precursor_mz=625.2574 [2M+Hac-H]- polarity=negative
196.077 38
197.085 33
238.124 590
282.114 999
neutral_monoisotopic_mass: 283.1208. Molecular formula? C17H17NO3. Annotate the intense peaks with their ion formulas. 282.114 C17H16NO3-; 238.124 C16H16NO-; 197.085 C13H11NO-; 196.077 C13H10NO-. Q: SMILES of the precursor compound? O=C(O)c1coc(CN2CC3CC2(c2ccccc2)C3)c1. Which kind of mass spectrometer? Bruker timsTOF Pro 2. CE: 40 eV. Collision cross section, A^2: 252.4.
